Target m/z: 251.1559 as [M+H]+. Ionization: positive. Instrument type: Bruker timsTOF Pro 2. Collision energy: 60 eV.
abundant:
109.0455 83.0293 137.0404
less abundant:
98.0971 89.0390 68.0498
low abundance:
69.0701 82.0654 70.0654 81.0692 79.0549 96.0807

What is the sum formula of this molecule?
C14H19FN2O
Any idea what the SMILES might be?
Cc1ccc(F)c(C(=O)NC2CNCCC2C)c1
